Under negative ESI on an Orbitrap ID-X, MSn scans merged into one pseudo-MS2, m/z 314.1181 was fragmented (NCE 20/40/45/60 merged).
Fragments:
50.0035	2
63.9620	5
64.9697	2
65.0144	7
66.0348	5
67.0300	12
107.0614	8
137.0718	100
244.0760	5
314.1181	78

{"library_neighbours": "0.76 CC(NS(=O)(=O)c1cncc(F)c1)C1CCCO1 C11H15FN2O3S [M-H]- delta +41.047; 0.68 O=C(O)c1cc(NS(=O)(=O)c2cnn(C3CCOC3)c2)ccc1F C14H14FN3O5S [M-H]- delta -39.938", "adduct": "[M-H]-", "candidate_formulas": "C13H21N3O4S (+0.3 ppm), C10H19F2N3O6 (+3.8 ppm), C8H16F3N7O3 (-4.1 ppm), C15H23Cl2N3 (-4.8 ppm); 22 CHNOPSFCl formulas within 5 ppm", "formula": "C13H21N3O4S", "fragments": "244.0760 C9H14N3O3S-; 137.0718 C7H9N2O-; 107.0614 C6H7N2-; 67.0300 C3H3N2-; 66.0348 C4H4N-; 65.0144 C3HN2-; 63.9620 O2S-", "smiles": "O1CCC(n2cc(S(=O)(=O)NC3CCC(O)CC3)cn2)C1"}
